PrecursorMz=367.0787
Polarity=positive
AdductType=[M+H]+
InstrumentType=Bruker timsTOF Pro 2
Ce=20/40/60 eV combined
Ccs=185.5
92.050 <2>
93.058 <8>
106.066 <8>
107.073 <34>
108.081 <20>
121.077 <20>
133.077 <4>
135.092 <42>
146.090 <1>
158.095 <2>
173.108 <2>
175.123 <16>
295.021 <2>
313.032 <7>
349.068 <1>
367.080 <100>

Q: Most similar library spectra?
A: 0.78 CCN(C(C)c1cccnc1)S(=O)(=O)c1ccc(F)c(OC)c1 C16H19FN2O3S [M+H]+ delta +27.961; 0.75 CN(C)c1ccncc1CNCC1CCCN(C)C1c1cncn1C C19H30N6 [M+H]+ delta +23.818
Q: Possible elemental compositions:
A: C13H19O10P (-0.4 ppm), C16H18N2O4S2 (+1.7 ppm), C12H22F3O3PS2 (+3.9 ppm), C12H20ClN4O3PS (+8.7 ppm), C19H20ClFS2 (+9.6 ppm); 160 CHNOPSFCl formulas within 10 ppm
Q: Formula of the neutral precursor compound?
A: C16H18N2O4S2
Q: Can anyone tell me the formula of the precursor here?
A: C16H19N2O4S2+
Q: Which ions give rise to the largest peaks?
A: 175.123 C11H15N2+, 135.092 C8H11N2+, 121.077 C7H9N2+, 108.081 C7H10N+, 107.073 C7H9N+
Q: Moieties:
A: carboxylic acid, sulfonamide, pyridine, thiophene
Q: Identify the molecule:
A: 4-[(cyclopropylmethyl)[(6-methylpyridin-3-yl)methyl]sulfamoyl]thiophene-2-carboxylic acid
Q: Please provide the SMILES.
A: Cc1ccc(CN(CC2CC2)S(=O)(=O)c2csc(C(=O)O)c2)cn1
